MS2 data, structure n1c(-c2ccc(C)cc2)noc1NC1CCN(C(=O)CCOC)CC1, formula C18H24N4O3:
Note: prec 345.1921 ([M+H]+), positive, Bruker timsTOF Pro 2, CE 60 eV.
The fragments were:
30-100% | 91.055
5-30% | 65.039 84.081 131.061 133.077 159.056
0-5% | 79.054 82.065 106.065 118.053 127.087 153.066
CCS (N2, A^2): 181.5
